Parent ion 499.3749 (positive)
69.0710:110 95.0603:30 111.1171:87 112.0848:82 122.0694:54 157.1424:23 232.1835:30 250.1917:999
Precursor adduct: [2M+H]+. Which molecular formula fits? C14H23N3O. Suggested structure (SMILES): Cc1n[nH]c(C)c1NC(=O)C1CC(C)CC(C)C1. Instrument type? Bruker timsTOF Pro 2. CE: 60 eV. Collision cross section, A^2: 242.4.
